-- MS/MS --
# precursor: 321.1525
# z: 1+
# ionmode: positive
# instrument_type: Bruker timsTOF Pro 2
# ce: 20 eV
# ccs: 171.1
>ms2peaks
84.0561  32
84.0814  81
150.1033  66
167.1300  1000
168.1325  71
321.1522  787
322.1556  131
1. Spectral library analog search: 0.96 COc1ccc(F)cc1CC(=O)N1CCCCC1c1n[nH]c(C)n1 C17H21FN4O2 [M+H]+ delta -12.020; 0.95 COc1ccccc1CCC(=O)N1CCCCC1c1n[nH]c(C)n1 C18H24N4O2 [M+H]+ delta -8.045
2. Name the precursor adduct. [M+H]+
3. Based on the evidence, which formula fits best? C16H18F2N4O
4. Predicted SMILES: Cc1nc(C2CCCCN2C(=O)Cc2c(F)cccc2F)n[nH]1
